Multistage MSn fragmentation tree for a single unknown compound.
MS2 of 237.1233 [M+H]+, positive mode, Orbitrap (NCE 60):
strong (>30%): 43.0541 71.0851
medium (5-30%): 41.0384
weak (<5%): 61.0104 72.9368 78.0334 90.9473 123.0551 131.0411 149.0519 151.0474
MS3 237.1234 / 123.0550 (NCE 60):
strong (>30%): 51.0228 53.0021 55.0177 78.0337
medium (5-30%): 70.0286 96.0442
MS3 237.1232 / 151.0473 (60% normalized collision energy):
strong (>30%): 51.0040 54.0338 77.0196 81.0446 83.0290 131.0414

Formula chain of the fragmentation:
C12H17N2O3+, minus C6H10O2 gives C6H7N2O+
Formula	C12H16N2O3
Smiles	CC(C)(C)CNC(=O)c1ccc(C(=O)O)nc1
